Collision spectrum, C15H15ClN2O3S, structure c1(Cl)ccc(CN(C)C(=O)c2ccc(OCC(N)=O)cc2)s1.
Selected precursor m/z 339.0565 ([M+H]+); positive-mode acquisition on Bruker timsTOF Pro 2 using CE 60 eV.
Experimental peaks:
130.972:100[C5H4ClS+] 121.029:67[C7H5O2+] 87.000:17 93.033:9[C6H5O+] 94.995:6[C5H3S+] 96.002:6[C5H4S+] 78.940:5
